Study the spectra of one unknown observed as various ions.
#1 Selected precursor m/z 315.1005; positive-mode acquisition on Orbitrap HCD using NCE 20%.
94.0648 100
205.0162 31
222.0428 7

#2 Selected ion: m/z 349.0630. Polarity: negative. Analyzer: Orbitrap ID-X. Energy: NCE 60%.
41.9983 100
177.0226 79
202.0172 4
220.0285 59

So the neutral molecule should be 314.0932 from 315.1005 as [M+H]+, 314.0936 from 349.0630 as [M+Cl]-.
{"formula": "C16H15ClN4O", "fragments": "from the [M+Cl]- precursor, 220.0285 C10H7ClN3O-; 202.0172 C10H5ClN3-; 177.0226 C9H6ClN2-; 41.9983 CNO-", "smiles": "CC(NC(=O)c1cn[nH]c1-c1cccc(Cl)c1)c1ccc[nH]1"}
